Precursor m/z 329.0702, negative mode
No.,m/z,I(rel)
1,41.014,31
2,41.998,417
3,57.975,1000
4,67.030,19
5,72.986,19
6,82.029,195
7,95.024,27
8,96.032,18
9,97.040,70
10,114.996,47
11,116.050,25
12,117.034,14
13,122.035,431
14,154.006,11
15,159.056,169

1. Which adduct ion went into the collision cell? [M-H]-
2. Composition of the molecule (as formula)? C15H14N4O3S
3. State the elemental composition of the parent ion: C15H13N4O3S-
4. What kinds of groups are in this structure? amide, thioether, benzene ring
5. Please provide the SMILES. c1ccccc1Cc1nnc(SCC(=O)Nc2cc(C)on2)o1
6. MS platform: Orbitrap ID-X
7. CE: NCE 60
